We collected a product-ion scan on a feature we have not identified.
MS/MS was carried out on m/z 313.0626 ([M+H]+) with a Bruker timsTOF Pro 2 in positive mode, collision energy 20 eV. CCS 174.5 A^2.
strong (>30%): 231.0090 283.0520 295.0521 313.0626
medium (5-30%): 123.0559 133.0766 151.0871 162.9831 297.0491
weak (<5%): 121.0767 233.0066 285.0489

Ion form [M+H]+; neutral M computed as 313.0626 - 1.0073 = 312.0553.
Against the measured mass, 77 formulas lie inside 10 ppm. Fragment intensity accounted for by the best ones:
C9H9FN8O2S 0.0 ppm, 93%
C11H12F4N2O2S -0.8 ppm, 93%
C10H13N6O2PS -1.6 ppm, 93%
C9H17N2O6PS +2.7 ppm, 93%
C13H14Cl2N4O +2.7 ppm, 93%
Tie-break: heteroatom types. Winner C13H14Cl2N4O (+2.7 ppm, RDBE 8); runner-up C9H9FN8O2S needs more element kinds.
Breaking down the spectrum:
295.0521 C13H13Cl2N4+, loss of water (H2O)
283.0520 C12H13Cl2N4+, loss of formaldehyde (CH2O)
231.0090 C9H9Cl2N2O+, loss of C4H6N2
162.9831 C5H5Cl2N2+, loss of C8H10N2O
151.0871 C8H11N2O+, loss of C5H4Cl2N2
133.0766 C8H9N2+, loss of C5H6Cl2N2O
123.0559 C6H7N2O+, loss of C7H8Cl2N2
121.0767 C7H9N2+, loss of C6H6Cl2N2O
All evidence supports C13H14Cl2N4O with the connectivity Cn1cc(C2OCCC2Nc2ncc(Cl)cc2Cl)cn1.
